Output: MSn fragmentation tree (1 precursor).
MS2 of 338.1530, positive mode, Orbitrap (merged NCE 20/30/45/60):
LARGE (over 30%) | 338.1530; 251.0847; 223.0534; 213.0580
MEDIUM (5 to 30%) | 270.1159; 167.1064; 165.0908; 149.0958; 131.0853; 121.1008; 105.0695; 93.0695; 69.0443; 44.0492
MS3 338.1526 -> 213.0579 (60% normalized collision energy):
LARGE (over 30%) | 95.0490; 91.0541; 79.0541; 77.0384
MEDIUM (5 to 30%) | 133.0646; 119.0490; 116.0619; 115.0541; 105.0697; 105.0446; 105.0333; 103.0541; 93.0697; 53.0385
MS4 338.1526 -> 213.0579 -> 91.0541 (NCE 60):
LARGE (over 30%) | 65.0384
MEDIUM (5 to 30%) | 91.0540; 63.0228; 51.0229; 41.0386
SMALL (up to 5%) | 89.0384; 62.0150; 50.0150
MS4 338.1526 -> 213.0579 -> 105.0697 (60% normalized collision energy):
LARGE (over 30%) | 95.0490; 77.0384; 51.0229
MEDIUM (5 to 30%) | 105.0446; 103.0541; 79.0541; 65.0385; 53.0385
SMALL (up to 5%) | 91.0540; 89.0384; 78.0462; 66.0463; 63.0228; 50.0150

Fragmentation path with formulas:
C16H24N3O3S+ -(C6H11N3)-> C10H13O3S+ -(C3H6O3S)-> C7H7+
C16H24N3O3S+ -(C6H11N3)-> C10H13O3S+ -(C2H4O3S)-> C8H9+
Adduct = [M+H]+
Formula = C16H23N3O3S
Smiles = CCOc1ccc(S(=O)(=O)NCCCn2ccnc2)c(C)c1C
